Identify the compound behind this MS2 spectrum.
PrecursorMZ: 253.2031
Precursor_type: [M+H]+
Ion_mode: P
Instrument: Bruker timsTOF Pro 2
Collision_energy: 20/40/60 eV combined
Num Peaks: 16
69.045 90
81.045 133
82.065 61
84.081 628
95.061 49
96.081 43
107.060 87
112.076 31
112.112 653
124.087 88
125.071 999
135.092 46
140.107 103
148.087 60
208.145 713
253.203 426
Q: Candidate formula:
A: C13H24N4O
Q: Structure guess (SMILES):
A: CN(C)CC1(NCC(O)Cn2cccn2)CCC1
